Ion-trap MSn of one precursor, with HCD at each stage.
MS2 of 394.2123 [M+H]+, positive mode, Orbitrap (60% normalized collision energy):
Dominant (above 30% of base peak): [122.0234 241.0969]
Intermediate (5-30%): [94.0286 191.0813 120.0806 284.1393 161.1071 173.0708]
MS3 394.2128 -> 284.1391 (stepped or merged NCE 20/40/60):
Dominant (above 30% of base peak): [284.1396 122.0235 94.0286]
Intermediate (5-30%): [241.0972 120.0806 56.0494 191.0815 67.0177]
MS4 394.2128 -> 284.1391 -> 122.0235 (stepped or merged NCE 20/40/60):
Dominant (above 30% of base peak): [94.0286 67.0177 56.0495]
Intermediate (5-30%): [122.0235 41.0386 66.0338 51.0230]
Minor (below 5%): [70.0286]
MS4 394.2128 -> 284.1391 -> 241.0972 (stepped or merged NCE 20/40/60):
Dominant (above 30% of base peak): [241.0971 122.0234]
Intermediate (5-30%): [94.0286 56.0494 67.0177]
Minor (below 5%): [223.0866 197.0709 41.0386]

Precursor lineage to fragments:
C23H28N3O3+ -(C7H10O)-> C16H18N3O2+ -(C10H14N2)-> C6H4NO2+
C23H28N3O3+ -(C7H10O)-> C16H18N3O2+ -(C2H5N)-> C14H13N2O2+
Predicted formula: C23H27N3O3
Candidate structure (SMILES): CC(=O)c1ccc(N2CCN(C(=O)c3ccnc(OC4CCCC4)c3)CC2)cc1
